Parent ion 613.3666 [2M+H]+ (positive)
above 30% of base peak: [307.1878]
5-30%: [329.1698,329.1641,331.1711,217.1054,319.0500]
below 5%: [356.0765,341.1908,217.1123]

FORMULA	C14H22N6O2
FRAGMENTS	307.1878 C14H23N6O2+
INSTRUMENT	Bruker timsTOF Pro 2
COLLISION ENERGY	20 eV
CCS	236.1
